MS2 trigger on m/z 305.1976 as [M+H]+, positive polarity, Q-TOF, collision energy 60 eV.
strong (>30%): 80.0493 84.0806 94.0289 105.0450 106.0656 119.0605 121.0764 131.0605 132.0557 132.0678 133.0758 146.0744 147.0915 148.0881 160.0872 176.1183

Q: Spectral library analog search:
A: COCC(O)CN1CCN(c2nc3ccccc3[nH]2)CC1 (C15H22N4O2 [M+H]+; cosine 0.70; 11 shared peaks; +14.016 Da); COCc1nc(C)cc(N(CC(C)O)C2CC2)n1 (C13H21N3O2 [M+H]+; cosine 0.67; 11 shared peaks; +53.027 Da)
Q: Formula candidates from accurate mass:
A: C9H24N10S (-0.9 ppm), C16H24N4O2 (+1.3 ppm), C13H25FN4O3 (-2.5 ppm), C11H25ClN8 (+4.1 ppm), C14H29N2O3P (-4.1 ppm); 12 CHNOPSFCl formulas within 10 ppm
Q: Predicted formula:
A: C16H24N4O2
Q: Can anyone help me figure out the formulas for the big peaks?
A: 176.1183 C10H14N3+; 160.0872 C9H10N3+; 148.0881 C8H10N3+; 147.0915 C9H11N2+; 133.0758 C8H9N2+; 132.0678 C8H8N2+; 132.0557 C7H6N3+; 119.0605 C7H7N2+
Q: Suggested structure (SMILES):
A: CCNC(=O)c1cc(N2CCCN(C(=O)CC)CC2)ccn1
